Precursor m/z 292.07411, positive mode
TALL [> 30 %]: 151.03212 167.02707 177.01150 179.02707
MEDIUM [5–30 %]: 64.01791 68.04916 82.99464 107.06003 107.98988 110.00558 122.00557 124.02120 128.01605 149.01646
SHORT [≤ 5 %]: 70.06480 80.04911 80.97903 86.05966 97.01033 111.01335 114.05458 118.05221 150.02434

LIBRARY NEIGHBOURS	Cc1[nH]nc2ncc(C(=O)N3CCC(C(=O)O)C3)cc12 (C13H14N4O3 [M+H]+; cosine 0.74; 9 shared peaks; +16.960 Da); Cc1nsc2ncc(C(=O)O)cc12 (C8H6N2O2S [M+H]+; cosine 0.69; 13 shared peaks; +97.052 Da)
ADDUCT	[M+H]+
NEUTRAL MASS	291.0678
FORMULA	C13H13N3O3S
RDBE	9
GROUPS	carboxylic acid; amide; pyridine; pyrrolidine
SMILES	Cc1nsc2ncc(C(=O)N3CCC(C(=O)O)C3)cc12
NAME	1-{3-methyl-[1,2]thiazolo[5,4-b]pyridine-5-carbonyl}pyrrolidine-3-carboxylic acid
INSTRUMENT	Orbitrap ID-X
COLLISION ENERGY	60% (normalized)
